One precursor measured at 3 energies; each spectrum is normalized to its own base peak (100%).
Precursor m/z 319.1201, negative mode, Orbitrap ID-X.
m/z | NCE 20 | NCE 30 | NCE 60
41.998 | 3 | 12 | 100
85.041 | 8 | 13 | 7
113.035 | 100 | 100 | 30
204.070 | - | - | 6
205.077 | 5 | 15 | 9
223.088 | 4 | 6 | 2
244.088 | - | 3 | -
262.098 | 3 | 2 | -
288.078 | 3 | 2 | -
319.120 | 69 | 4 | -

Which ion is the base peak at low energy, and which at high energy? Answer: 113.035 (C4H5N2O2-) and 41.998 (CNO-), respectively.
Question: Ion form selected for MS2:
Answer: [M-H]-
Question: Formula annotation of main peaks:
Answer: 205.077 C14H9N2-; 113.035 C4H5N2O2-; 85.041 C3H5N2O-; 41.998 CNO-
Question: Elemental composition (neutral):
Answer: C18H16N4O2
Question: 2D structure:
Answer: CNC(=O)CNC(=O)c1cc(-c2ccccn2)nc2ccccc12
